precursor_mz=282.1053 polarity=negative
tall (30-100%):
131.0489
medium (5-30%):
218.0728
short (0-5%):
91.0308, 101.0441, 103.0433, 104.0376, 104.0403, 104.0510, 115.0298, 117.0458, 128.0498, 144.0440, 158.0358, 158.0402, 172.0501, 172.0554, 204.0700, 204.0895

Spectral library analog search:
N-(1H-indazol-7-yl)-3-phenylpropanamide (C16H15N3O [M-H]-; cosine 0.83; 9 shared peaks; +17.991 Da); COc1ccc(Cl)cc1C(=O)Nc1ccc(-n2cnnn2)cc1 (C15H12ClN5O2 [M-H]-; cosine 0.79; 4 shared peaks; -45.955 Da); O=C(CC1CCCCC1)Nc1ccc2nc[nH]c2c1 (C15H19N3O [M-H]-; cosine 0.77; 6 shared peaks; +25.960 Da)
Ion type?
[M-H]-
What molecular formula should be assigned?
C16H14FN3O
For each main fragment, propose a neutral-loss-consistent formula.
158.0358 C8H4N3O-; 144.0440 C9H6NO-; 131.0489 C9H7O-
Index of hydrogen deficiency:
11
What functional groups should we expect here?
amide, benzene ring, pyrazole, aryl fluoride
SMILES:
O=C(CCc1ccccc1F)Nc1cccc2cn[nH]c12
Name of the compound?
3-(2-fluorophenyl)-N-(1H-indazol-7-yl)propanamide
Instrument:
Bruker timsTOF Pro 2
Which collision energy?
60 eV
CCS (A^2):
167.0
